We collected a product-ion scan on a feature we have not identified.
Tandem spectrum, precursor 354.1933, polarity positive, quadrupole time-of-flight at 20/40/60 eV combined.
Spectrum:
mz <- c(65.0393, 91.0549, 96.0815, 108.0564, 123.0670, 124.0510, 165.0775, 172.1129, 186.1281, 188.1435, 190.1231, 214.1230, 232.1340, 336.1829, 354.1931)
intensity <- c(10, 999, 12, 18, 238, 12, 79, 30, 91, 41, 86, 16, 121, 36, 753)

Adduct [M+H]+ -> M = 354.1933 - 1.0073 = 353.1860 Da
Q: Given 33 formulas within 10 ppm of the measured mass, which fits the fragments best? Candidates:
C16H24FN5O3 -0.8 ppm, 100%
C10H25FN9O2P +2.1 ppm, 96%
C19H23N5O2 +2.4 ppm, 100%
C14H24ClN9 +4.8 ppm, 91%
C16H27N5O2S -7.1 ppm, 98%
Parsimony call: C19H23N5O2 (+2.4 ppm, RDBE 11) beats C16H24FN5O3, which covers the fragments equally but needs more heteroatom kinds.
Here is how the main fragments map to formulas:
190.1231 C12H16NO+, loss of C7H8N4O
186.1281 C13H16N+, loss of C6H8N4O2
165.0775 C7H9N4O+, loss of C12H15NO
123.0670 C5H7N4+, loss of C14H17NO2
91.0549 C7H7+, loss of C12H17N5O2; benzyl/tropylium
This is 1-benzyl-3-{[3-(1-methyl-1H-imidazol-2-yl)-1,2,4-oxadiazol-5-yl]methyl}piperidin-3-ol (C19H23N5O2): Cn1ccnc1-c1noc(CC2(O)CCCN(Cc3ccccc3)C2)n1
